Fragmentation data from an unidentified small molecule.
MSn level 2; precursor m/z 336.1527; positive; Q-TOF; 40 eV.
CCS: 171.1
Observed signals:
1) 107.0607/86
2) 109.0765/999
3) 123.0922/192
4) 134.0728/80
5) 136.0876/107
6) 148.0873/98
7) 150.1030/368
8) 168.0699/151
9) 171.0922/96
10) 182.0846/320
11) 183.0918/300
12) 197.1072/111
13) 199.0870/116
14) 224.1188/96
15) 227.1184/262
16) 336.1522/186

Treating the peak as [M+H]+ leaves a neutral of 336.1527 - 1.0073 = 335.1454 Da.
Considering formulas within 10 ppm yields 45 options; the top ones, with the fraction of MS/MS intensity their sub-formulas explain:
C10H19F2N9S +0.6 ppm, 100%
C17H19F2N3O2 +2.7 ppm, 100%
C10H22N7O4P -5.0 ppm, 100%
C20H18FN3O +6.1 ppm, 100%
C10H16F3N9O +7.3 ppm, 100%
No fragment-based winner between C17H19F2N3O2 and C10H19F2N9S; C17H19F2N3O2 is assigned (+2.7 ppm, RDBE 9).
Fragment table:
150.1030 C8H12N3+, loss of C9H8F2O2
148.0873 C8H10N3+, loss of C9H10F2O2
109.0765 C6H9N2+, loss of C11H11F2NO2
107.0607 C6H7N2+, loss of C11H13F2NO2
Fragment-to-structure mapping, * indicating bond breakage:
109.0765 *c1nc(C)cnc1C
107.0607 *c1nc(C)cnc1C
Structure: Cc1cnc(C)c(N2CCOC(c3cccc(OC(F)F)c3)C2)n1 (C17H19F2N3O2).
